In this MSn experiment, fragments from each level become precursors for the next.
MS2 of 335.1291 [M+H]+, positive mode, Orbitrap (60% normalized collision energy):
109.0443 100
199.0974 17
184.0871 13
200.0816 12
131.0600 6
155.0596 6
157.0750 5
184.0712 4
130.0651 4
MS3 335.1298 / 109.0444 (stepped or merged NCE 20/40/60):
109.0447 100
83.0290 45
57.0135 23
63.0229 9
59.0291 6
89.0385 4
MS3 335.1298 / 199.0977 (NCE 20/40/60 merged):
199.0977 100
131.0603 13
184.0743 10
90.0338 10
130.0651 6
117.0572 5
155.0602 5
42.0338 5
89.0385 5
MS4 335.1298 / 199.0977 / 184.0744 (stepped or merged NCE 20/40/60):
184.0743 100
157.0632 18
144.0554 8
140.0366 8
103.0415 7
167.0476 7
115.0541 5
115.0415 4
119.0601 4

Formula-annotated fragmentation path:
C19H16FN4O+, minus C12H10N4O gives C7H6F+
C19H16FN4O+, minus C8H5FO gives C11H11N4+, minus CH3 gives C10H8N4+
Empirical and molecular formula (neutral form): C19H15FN4O. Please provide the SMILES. c1(-c2ccnn2C)cccc(-c2noc(Cc3ccccc3F)n2)c1. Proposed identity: 5-[(2-FLUOROPHENYL)METHYL]-3-[3-(1-METHYL-1H-PYRAZOL-5-YL)PHENYL]-1,2,4-OXADIAZOLE.
